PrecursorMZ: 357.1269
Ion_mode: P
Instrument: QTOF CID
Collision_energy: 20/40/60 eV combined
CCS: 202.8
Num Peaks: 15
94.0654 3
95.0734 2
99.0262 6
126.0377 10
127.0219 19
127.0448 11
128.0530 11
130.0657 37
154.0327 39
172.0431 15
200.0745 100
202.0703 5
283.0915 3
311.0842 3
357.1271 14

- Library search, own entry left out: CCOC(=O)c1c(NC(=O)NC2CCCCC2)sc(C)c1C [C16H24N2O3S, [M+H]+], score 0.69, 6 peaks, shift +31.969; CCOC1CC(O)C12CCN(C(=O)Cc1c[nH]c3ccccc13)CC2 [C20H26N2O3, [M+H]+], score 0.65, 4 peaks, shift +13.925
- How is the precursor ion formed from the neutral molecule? [M+H]+
- What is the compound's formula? C19H20N2O3S
- Can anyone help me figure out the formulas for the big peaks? 200.0745 C9H14NO2S+; 154.0327 C7H8NOS+; 130.0657 C9H8N+
- Telltale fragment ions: 130.0657 = indolylmethyl (quinolinium)
- RDBE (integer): 11
- Structure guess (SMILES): CCOC(=O)c1c(NC(=O)Cc2c[nH]c3ccccc23)sc(C)c1C
